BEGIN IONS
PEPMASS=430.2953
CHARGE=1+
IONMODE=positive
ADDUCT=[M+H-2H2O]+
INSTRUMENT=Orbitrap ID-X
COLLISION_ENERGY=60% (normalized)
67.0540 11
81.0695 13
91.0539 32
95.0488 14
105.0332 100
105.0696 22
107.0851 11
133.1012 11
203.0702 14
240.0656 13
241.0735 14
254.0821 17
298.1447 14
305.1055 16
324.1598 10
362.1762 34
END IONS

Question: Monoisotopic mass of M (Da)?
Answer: 465.3090
Question: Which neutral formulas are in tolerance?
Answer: C26H43NO6 (+0.2 ppm), C27H47NOS2 (-1.6 ppm), C19H41ClFN9O (-3.2 ppm); 21 CHNOPSFCl formulas within 5 ppm
Question: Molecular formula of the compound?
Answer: C26H43NO6
Question: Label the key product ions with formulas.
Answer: 133.1012 C10H13+; 105.0696 C8H9+; 95.0488 C6H7O+; 91.0539 C7H7+; 81.0695 C6H9+
Question: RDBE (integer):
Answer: 6
